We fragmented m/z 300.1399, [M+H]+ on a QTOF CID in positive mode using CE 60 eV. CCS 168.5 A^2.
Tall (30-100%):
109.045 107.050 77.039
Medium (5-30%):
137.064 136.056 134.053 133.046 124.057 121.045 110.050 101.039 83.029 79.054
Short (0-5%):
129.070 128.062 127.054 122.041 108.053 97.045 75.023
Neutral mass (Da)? 299.1322
Formula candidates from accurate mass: C9H21N3O8 (-0.8 ppm), C18H18FNO2 (+1.6 ppm), C10H25N3O3S2 (-3.7 ppm), C10H22FN3O4S (+3.7 ppm), C15H22FNO2S (-9.7 ppm); 28 CHNOPSFCl formulas within 10 ppm
Top-ranked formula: C18H18FNO2
Determine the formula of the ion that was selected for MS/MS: C18H19FNO2+
Total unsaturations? 10
Record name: N-{[1-(4-fluorophenyl)cyclopropyl]methyl}-2-(2-hydroxyphenyl)acetamide
Tentative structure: O=C(Cc1ccccc1O)NCC1(c2ccc(F)cc2)CC1
